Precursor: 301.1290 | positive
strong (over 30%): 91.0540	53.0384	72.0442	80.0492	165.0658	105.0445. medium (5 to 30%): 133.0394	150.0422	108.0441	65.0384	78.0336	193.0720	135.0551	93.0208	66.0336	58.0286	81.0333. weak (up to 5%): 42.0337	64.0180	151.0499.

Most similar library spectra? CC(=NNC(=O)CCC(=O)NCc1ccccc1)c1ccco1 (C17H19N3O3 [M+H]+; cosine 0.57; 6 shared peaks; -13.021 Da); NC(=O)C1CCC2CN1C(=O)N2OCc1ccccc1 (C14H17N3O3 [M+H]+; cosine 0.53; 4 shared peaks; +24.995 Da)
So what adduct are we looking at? [M+H]+
What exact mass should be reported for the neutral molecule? 300.1222
Formula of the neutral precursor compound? C15H16N4O3
Note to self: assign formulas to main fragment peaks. 193.0720 C8H9N4O2+, 91.0540 C7H7+
Notes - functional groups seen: methoxy; benzene ring; pyrazole; pyrimidine
Annotation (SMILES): COc1nc(OC)c2c(COCc3ccccc3)[nH]nc2n1
Instrument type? Orbitrap ID-X
Energy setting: NCE 60%
